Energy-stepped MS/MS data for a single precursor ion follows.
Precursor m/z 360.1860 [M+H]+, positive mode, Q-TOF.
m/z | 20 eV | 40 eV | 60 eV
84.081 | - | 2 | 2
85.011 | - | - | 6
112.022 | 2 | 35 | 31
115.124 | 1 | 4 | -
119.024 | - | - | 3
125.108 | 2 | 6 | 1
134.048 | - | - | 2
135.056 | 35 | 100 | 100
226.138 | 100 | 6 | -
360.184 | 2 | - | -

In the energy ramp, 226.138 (C11H20N3S+) starts as the base peak and 135.056 (C7H7N2O+) ends as it.
What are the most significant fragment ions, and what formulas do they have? 226.138 C11H20N3S+; 135.056 C7H7N2O+; 112.022 C5H6NS+. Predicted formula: C18H25N5OS. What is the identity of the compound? 3-({methyl[(4-methyl-1,3-thiazol-5-yl)methyl]amino}methyl)-N-(2-methylpyridin-4-yl)pyrrolidine-1-carboxamide. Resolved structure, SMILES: Cc1cc(NC(=O)N2CCC(CN(C)Cc3scnc3C)C2)ccn1.
